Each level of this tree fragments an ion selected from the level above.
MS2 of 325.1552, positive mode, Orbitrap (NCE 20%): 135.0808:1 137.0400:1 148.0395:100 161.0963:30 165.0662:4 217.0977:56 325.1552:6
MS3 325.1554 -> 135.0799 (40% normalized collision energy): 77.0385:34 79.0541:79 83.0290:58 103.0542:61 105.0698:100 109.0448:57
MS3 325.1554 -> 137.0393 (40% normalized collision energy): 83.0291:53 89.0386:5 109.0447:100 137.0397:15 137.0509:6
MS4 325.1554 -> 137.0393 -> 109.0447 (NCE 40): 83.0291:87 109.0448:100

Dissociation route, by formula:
C19H21N2O3+ -(C10H10N2O2)-> C9H11O+
Q: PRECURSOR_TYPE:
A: [M+H]+
Q: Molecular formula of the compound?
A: C19H20N2O3
Q: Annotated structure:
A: COc1ccccc1C1CCCN1C(=O)c1cccc(C(N)=O)c1
